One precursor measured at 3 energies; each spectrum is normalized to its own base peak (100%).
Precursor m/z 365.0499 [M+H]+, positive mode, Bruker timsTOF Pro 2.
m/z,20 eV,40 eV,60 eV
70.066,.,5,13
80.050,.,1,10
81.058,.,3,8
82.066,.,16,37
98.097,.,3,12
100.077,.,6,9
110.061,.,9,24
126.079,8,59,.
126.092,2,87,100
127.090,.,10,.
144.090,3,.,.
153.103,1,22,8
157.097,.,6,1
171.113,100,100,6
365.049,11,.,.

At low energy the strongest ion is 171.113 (C8H15N2O2+), but at high energy 126.092 (C7H12NO+) outgrows it.
FRAGMENTS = 171.113 C8H15N2O2+; 153.103 C8H13N2O+; 126.092 C7H12NO+; 126.079 C6H10N2O+; 110.061 C6H8NO+; 98.097 C6H12N+; 82.066 C5H8N+; 80.050 C5H6N+
FORMULA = C14H18Cl2N2O3S
NAME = 1-[2-(2,5-dichlorobenzenesulfinyl)ethyl]-3-hydroxypiperidine-3-carboxamide
SMILES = N1(CC[S+]([O-])c2cc(Cl)ccc2Cl)CCCC(O)(C(N)=O)C1
